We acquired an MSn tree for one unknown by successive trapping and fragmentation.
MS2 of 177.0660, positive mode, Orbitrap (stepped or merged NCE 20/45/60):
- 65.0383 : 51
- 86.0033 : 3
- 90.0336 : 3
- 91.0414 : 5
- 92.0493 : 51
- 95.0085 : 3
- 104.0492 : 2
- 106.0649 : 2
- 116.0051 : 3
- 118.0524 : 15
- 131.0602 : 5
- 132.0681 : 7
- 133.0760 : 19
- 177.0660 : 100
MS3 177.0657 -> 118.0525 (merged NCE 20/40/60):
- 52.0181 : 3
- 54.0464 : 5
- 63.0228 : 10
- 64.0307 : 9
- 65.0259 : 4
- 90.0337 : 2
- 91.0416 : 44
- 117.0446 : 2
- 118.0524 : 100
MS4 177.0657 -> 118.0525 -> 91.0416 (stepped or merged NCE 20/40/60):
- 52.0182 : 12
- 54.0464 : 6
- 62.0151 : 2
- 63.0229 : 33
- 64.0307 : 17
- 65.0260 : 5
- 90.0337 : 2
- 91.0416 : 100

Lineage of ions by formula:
C9H9N2O2+ -(C2H3O2)-> C7H6N2+ -(CHN)-> C6H5N+
ADDUCT	[M+H]+
FORMULA	C9H8N2O2
SMILES	Cn1nc2ccccc2c1C(=O)O
NAME	2-Methyl-2H-indazole-3-carboxylic acid
